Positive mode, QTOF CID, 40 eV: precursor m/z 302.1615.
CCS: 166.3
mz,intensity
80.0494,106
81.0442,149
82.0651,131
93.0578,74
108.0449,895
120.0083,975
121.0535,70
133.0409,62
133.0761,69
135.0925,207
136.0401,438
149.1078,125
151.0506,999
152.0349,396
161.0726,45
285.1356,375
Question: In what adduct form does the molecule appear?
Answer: [M+H]+
Question: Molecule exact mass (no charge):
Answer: 301.1539
Question: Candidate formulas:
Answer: C7H21ClFN9O (+0.2 ppm), C15H19N5O2 (+1.2 ppm), C12H20FN5O3 (-2.6 ppm), C10H25FN3O4P (-8.1 ppm), C9H24ClN5O4 (+8.4 ppm); 22 CHNOPSFCl formulas within 10 ppm
Question: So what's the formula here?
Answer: C15H19N5O2
Question: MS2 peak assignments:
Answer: 285.1356 C15H17N4O2+, 151.0506 C7H7N2O2+, 136.0401 C7H6NO2+, 135.0925 C8H11N2+, 120.0083 C6H2NO2+, 108.0449 C6H6NO+, 82.0651 C5H8N+, 81.0442 C4H5N2+
Question: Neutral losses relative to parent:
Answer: H3N (ammonia) to 285.1356
Question: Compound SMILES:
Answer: Cn1cc(C(N)=O)cc1C(=O)N1CCCCC1c1cc[nH]n1
